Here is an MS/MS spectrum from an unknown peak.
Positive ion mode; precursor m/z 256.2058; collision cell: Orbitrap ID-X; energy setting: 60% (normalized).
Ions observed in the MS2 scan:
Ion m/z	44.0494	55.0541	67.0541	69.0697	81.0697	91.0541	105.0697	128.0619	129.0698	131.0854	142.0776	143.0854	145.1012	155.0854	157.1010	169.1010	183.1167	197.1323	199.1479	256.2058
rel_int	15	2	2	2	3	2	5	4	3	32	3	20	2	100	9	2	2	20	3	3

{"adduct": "[M+H]+", "formula": "C18H25N", "smiles": "Cc1ccc2c(c1)C13CCCCC1C(C2)N(C)CC3", "name": "N,3-Dimethylmorphinan"}
